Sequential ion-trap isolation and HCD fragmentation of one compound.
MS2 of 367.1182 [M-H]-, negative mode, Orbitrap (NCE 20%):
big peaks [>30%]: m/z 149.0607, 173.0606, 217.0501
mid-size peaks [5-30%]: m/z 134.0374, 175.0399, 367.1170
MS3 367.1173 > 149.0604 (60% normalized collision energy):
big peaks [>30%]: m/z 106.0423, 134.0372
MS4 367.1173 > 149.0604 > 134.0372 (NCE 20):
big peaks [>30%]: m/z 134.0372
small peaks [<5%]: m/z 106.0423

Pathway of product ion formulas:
C21H19O6- -(C12H10O4)-> C9H9O2- -(CH3)-> C8H6O2-
Q: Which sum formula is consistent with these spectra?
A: C21H20O6
Q: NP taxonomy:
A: Shikimates and Phenylpropanoids > Diarylheptanoids
Q: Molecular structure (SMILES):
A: COc1cc(C=CC(=O)CC(=O)C=Cc2ccc(O)c(OC)c2)ccc1O
Q: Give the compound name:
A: curcumin
Q: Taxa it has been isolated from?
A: Curcuma longa, Curcuma xanthorrhiza and others
